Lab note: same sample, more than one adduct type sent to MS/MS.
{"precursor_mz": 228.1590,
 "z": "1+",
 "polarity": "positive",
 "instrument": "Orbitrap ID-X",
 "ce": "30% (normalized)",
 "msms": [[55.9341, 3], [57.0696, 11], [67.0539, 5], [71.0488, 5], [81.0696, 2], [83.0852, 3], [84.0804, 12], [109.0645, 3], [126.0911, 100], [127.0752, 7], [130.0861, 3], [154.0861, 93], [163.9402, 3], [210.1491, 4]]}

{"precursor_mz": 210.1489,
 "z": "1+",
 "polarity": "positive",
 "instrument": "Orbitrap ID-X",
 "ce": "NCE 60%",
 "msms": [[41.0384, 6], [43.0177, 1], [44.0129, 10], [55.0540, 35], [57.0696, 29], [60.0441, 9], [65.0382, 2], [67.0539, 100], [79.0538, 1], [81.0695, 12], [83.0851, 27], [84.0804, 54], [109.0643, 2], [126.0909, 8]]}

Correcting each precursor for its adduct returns 227.1517 from 228.1590 as [M+H]+; 227.1522 from 210.1489 as [M+H-H2O]+.
Formula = C12H21NO3
Fragments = from the [M+H-H2O]+ precursor, 84.0804 C5H10N+, 83.0851 C6H11+, 67.0539 C5H7+, 57.0696 C4H9+, 55.0540 C4H7+
Smiles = CC(C)(C)NC(=O)CC1(C(=O)O)CCCC1
Name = 1-[(tert-butylcarbamoyl)methyl]cyclopentane-1-carboxylic acid
